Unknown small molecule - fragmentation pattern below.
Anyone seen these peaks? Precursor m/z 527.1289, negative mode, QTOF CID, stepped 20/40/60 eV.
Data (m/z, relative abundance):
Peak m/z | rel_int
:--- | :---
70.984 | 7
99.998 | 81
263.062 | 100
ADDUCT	[2M-H]-
NEUTRAL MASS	264.0681
FRAGMENTS	99.998 C2H2N3S-
FORMULA	C11H12N4O2S
NAME	1-[2-(3-hydroxyphenyl)ethyl]-3-(1,2,3-thiadiazol-5-yl)urea
SMILES	O=C(NCCc1cccc(O)c1)Nc1cnns1
